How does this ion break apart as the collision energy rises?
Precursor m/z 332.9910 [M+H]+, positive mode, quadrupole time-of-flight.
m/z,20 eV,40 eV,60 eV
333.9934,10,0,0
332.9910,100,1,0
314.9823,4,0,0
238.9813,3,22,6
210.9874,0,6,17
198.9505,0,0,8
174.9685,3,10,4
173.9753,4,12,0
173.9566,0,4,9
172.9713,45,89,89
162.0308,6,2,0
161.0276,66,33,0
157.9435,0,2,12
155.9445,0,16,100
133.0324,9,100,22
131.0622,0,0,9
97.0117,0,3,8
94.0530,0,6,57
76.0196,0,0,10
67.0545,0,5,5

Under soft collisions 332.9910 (C11H14BrN2O3S+) leads; under hard collisions 155.9445 (C5H3BrN+) leads.
fragments	238.9813 C9H8BrN2O+; 210.9874 C8H8BrN2+; 172.9713 C5H6BrN2+; 161.0276 C6H9O3S+; 155.9445 C5H3BrN+; 133.0324 C5H9O2S+; 94.0530 C5H6N2+; 76.0196 C5H2N+
formula	C11H13BrN2O3S
smiles	O=C(CC1CCS(=O)(=O)C1)Nc1ccc(Br)cn1
